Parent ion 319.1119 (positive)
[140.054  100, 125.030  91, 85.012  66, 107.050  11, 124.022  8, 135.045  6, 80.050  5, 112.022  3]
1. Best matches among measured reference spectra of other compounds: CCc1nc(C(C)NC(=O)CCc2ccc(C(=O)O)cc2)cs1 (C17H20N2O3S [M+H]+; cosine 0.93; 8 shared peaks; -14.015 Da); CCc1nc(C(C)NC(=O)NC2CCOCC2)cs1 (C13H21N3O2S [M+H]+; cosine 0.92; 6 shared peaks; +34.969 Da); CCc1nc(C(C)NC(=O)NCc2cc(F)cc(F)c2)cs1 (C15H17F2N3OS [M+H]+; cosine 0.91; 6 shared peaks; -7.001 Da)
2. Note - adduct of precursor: [M+H]+
3. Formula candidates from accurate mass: C16H18N2O3S (+2.5 ppm), C15H21Cl2FN2 (-6.2 ppm), C9H18F3N4O3P (-7.0 ppm); 65 CHNOPSFCl formulas within 10 ppm
4. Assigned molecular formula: C16H18N2O3S
5. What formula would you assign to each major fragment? 140.054 C7H10NS+; 135.045 C8H7O2+; 125.030 C6H7NS+; 124.022 C6H6NS+; 112.022 C5H6NS+; 107.050 C7H7O+
6. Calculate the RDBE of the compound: 9
7. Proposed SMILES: CCc1nc(C(C)NC(=O)Cc2ccc(C(=O)O)cc2)cs1
8. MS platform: Bruker timsTOF Pro 2
9. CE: 60 eV
10. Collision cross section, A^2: 177.0
